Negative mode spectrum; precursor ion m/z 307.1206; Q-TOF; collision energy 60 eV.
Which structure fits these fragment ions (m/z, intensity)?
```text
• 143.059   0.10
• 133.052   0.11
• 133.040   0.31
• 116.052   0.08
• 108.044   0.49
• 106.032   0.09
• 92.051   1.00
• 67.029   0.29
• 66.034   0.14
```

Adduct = [M-H]-
Candidate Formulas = C11H22Cl2N6 (-1.4 ppm), C17H16N4O2 (+1.8 ppm), C9H20N6O4S (+3.9 ppm); 36 CHNOPSFCl formulas within 10 ppm
Formula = C17H16N4O2
Fragments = 116.052 C8H6N-; 106.032 C6H4NO-; 92.051 C6H6N-; 67.029 C3H3N2-; 66.034 C4H4N-
Rdbe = 12
Smiles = Cc1ccc(C(=O)NCc2ccccc2-n2ccnc2)c(=O)[nH]1
